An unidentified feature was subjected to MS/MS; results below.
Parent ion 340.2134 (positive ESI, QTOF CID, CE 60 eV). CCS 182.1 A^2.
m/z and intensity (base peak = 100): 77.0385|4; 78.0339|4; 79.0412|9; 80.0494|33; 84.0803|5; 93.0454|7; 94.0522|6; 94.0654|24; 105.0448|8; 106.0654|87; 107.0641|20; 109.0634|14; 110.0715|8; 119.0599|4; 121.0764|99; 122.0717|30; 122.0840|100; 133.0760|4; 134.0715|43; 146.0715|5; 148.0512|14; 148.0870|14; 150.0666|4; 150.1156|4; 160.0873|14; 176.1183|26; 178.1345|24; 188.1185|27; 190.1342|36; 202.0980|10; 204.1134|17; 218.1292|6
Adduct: [M+H]+
Formula: C19H25N5O
Smiles: CC(NCC(=O)Nc1ccc(N2CCCCC2)nc1)c1ccncc1
